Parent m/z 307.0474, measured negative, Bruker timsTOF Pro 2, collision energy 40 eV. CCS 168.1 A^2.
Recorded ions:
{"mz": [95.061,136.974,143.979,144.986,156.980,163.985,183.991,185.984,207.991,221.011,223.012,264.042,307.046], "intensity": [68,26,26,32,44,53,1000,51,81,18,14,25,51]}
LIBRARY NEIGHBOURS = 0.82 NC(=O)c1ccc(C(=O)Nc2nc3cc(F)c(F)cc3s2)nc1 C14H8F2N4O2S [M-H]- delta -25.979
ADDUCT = [M-H]-
CANDIDATE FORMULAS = C13H10F2N4OS (+1.1 ppm), C15H16O3S2 (+1.9 ppm), C10H17ClF3O3P (-3.0 ppm), C13H5FN8O (-7.7 ppm), C7H15ClF2N4O3S (+8.2 ppm); 72 CHNOPSFCl formulas within 10 ppm
FORMULA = C13H10F2N4OS
GROUPS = amide; benzene ring; pyrazole; thiazole; aryl fluoride
NAME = N-(5,6-difluoro-1,3-benzothiazol-2-yl)-1,5-dimethyl-1H-pyrazole-4-carboxamide
SMILES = Cc1c(C(=O)Nc2nc3cc(F)c(F)cc3s2)cnn1C
